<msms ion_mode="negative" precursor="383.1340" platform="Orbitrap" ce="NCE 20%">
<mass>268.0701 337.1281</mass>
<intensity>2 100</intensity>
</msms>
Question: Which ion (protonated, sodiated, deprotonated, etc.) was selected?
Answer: [M+HCOO]-
Question: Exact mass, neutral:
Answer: 338.1354
Question: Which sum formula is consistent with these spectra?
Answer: C16H17F3N4O
Question: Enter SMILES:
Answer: Cc1ncc(C(=O)N2CCN(c3cccc(C(F)(F)F)c3)CC2)[nH]1
